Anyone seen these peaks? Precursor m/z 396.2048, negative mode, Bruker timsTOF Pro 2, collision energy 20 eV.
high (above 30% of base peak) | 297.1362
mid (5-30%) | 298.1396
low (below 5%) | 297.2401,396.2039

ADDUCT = [M-H]-
FORMULA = C21H27N5O3
SMILES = CC(C)CNC(=O)N1CCCC(C(=O)Nc2ccc(Oc3ncccn3)cc2)C1
